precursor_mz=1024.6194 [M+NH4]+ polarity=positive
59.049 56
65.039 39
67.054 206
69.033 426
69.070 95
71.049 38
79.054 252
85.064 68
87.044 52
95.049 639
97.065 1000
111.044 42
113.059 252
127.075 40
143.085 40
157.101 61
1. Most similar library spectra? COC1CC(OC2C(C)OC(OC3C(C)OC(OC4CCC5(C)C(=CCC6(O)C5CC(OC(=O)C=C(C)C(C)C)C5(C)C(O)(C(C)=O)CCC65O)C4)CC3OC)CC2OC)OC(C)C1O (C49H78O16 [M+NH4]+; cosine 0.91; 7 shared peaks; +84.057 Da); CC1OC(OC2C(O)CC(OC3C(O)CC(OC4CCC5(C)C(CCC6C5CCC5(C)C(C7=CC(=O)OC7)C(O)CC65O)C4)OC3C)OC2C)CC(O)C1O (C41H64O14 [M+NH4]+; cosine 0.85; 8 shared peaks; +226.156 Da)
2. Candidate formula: C54H86O17
3. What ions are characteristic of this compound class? 69.070 = prenyl cation
4. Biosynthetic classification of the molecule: Terpenoids > Steroids
5. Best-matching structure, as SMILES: CC=C(C)C(=O)OC1CC2C(CC=C3CC(OC4CC(OC)C(OC5CC(OC)C(OC6CC(OC)C(OC7CC(OC)C(O)C(C)O7)C(C)O6)C(C)O5)C(C)O4)CCC32C)C2(O)CCC(C(C)=O)C12C
6. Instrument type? Orbitrap ID-X
7. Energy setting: NCE 60
